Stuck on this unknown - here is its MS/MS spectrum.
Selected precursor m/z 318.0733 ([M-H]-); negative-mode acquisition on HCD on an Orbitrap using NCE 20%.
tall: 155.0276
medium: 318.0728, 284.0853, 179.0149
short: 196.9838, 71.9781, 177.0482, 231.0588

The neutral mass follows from [M-H]- as 318.0733 + 1.0073 = 319.0806 Da.
Against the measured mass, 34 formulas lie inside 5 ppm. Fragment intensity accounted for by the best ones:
C12H15F2N3O3S +1.1 ppm, 89%
C15H17N3OS2 -2.3 ppm, 100%
C9H16F3N3O4S -2.5 ppm, 99%
C11H20ClF2NO3S -4.6 ppm, 97%
C15H14FN3O2S +4.7 ppm, 89%
Fragment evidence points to C15H17N3OS2; deviation -2.3 ppm, 9 rings plus double bonds.
The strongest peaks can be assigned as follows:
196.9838 C7H5N2OS2-, loss of C8H11N
155.0276 C6H7N2OS-, loss of C9H9NS
71.9781 CN2S-, loss of C14H16NOS
Product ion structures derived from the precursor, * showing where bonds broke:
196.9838 *C(=S)NNC(=O)c1csc(C)c1
155.0276 *NNC(=O)c1csc(C)c1
Structure: Cc1cc(C(=O)NNC(=S)NC(C)c2ccccc2)cs1 (C15H17N3OS2).
